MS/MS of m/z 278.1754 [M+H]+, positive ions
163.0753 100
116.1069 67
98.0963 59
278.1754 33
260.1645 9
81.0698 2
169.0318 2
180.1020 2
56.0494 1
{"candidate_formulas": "C16H23NO3 (+1.2 ppm), C9H23N7OS (-1.3 ppm), C13H24FNO4 (-2.9 ppm), C10H24N5O2P (+4.9 ppm); 6 CHNOPSFCl formulas within 5 ppm", "formula": "C16H23NO3", "precursor_ion": "C16H24NO3+", "fragments": "260.1645 C16H22NO2+, 163.0753 C10H11O2+, 116.1069 C6H14NO+, 98.0963 C6H12N+", "smiles": "CC(C)c1ccc(C(=O)NC2CCCCC2O)c(O)c1", "instrument": "Orbitrap ID-X", "collision_energy": "20% (normalized)"}
